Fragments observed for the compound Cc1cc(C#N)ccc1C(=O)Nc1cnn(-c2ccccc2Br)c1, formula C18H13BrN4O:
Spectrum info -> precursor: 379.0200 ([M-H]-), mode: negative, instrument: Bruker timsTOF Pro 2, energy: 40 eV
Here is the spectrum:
78.920 : 45 Br-
116.050 : 47 C8H6N-
169.042 : 8 C10H5N2O-
169.961 : 5
206.955 : 8
218.957 : 13 C9H4BrN2-
234.951 : 100
352.010 : 6 C17H11BrN3O-
CCS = 185.7
